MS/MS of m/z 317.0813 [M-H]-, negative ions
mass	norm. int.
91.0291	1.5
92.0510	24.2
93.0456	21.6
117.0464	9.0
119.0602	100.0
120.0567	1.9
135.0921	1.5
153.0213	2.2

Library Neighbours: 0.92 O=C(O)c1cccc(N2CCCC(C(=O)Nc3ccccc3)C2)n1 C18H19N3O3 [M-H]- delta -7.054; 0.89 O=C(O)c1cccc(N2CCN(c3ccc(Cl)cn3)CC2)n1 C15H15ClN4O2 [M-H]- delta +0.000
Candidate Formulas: C15H15ClN4O2 (+0.7 ppm), C8H15ClN10S (-1.5 ppm), C11H8F2N10 (-4.9 ppm), C15H20ClFO2S (+9.2 ppm), C12H19ClN4O2S (-9.9 ppm); 76 CHNOPSFCl formulas within 10 ppm
Formula: C15H15ClN4O2
Fragments: 119.0602 C7H7N2-, 117.0464 C7H5N2-, 93.0456 C5H5N2-
Smiles: c1ccc(C(=O)O)nc1N1CCN(c2ncccc2Cl)CC1
Instrument: Bruker timsTOF Pro 2
Collision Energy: 40 eV
Ccs: 185.6
